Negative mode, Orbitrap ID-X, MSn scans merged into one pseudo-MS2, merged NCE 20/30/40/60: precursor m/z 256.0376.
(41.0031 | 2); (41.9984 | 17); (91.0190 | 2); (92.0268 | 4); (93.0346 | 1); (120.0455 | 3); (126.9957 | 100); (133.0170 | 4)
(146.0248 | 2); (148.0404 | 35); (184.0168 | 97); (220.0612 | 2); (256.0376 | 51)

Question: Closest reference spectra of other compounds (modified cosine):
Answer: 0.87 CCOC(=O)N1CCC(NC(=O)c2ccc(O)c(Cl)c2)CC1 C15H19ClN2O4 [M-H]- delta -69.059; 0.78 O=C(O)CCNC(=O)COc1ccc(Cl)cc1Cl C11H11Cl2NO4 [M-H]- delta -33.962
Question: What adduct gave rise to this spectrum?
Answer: [M-H]-
Question: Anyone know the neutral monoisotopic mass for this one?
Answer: 257.0455
Question: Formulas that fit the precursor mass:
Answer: C11H12ClNO4 (-2.4 ppm), C12H13ClFNS (+2.9 ppm), C6H9F2N3O6 (-4.1 ppm); 13 CHNOPSFCl formulas within 5 ppm
Question: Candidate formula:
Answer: C11H12ClNO4
Question: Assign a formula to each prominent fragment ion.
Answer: 184.0168 C8H7ClNO2-; 148.0404 C8H6NO2-; 133.0170 C7H3NO2-; 126.9957 C6H4ClO-; 41.9984 CNO-
Question: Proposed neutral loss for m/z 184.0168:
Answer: C3H4O2
Question: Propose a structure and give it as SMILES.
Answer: CN(CCC(=O)O)C(=O)c1cc(O)ccc1Cl
